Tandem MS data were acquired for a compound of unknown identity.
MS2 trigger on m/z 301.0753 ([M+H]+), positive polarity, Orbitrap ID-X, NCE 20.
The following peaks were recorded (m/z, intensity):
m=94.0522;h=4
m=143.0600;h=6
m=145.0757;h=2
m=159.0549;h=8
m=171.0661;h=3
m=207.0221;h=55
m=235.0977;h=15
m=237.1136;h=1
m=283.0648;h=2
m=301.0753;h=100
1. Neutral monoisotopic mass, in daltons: 300.0681
2. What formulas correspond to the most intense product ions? 207.0221 C9H7N2O2S+; 94.0522 C5H6N2+
3. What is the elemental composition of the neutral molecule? C14H12N4O2S
4. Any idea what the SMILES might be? O=S(=O)(Nc1ccccn1)c1ccc(-n2cccn2)cc1
